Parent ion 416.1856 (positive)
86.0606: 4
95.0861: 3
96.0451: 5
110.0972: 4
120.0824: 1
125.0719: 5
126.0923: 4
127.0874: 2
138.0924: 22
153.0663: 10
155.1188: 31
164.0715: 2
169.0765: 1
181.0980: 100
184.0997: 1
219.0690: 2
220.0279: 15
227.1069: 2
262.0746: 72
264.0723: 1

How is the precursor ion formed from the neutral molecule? [M+H]+
Candidate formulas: C18H27ClFN5O3 (-0.8 ppm), C21H26ClN5O2 (+2.0 ppm), C24H30FNS2 (-4.9 ppm), C11H26FN9O5S (+5.2 ppm), C13H25ClF3N9O (-9.5 ppm); 108 CHNOPSFCl formulas within 10 ppm
Formula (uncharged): C21H26ClN5O2
Assign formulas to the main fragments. 262.0746 C13H13ClN3O+; 220.0279 C10H7ClN3O+; 181.0980 C9H13N2O2+; 155.1188 C8H15N2O+; 138.0924 C8H12NO+
Identify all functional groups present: lactam, urea, benzene ring, pyrrolidine, pyrazole, aryl chloride
Top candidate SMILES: CC(C)c1c(NC(=O)N2CCC(N3CCCC3=O)C2)cnn1-c1ccccc1Cl
Instrument: Bruker timsTOF Pro 2
Collision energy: 40 eV
CCS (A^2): 199.8
